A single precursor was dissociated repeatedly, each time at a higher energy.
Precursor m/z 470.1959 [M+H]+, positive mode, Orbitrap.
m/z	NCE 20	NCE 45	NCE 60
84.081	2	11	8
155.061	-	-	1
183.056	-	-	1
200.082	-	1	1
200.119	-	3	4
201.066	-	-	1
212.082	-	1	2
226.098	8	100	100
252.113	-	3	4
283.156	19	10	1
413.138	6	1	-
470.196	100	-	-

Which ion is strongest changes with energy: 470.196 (C24H29ClN5O3+) at the low end, 226.098 (C13H12N3O+) at the high end.
What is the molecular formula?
C24H28ClN5O3
Structure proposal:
COc1cc(OC)c(NC(=O)Nc2ccc3nc(N4CCN(C)CC4)cc(C)c3c2)cc1Cl
